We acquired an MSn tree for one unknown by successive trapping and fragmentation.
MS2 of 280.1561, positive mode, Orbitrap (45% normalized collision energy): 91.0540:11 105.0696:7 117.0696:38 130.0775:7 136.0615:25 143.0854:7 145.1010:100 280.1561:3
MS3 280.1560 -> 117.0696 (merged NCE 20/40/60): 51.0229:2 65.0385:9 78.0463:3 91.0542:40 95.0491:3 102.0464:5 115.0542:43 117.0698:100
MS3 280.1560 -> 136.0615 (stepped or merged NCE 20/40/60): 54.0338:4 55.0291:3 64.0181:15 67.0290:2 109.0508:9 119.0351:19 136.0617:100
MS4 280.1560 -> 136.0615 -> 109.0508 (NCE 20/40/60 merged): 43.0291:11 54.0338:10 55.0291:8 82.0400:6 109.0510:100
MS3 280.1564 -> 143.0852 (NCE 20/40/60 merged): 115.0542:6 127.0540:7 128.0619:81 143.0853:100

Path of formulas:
C16H18N5+ -(C7H9N5)-> C9H9+
C16H18N5+ -(C11H12)-> C5H6N5+ -(CHN)-> C4H5N4+
C16H18N5+ -(C5H7N5)-> C11H11+
Adduct: [M+H]+
Formula: C16H17N5
Smiles: c1ccc2c(c1)CCCC2CNc1ncnc2[nH]ncc12
